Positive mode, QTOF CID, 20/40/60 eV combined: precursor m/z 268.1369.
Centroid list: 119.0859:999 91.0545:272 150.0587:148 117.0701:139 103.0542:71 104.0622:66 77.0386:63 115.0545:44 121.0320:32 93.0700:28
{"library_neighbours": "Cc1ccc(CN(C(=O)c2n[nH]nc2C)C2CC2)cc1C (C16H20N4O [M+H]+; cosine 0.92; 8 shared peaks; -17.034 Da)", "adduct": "[M+H]+", "formula": "C14H21NO2S", "diagnostic_ions": "91.0545 = benzyl/tropylium; 77.0386 = phenyl", "smiles": "Cc1cccc(C(C)N2CCCS(=O)(=O)CC2)c1"}
